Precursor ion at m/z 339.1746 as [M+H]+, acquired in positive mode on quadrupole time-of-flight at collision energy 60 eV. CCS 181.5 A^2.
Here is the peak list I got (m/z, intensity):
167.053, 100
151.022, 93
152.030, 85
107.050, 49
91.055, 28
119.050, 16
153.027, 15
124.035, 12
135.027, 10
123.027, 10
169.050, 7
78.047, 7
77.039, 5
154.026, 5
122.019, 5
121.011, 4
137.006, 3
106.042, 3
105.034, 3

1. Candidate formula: C17H26N2O3S
2. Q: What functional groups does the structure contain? methoxy, urea, thioether, benzene ring
3. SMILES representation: C1COC(CCNC(=O)N(C)Cc2ccc(SC)c(OC)c2)C1
4. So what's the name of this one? 1-{[3-methoxy-4-(methylsulfanyl)phenyl]methyl}-1-methyl-3-[2-(oxolan-2-yl)ethyl]urea
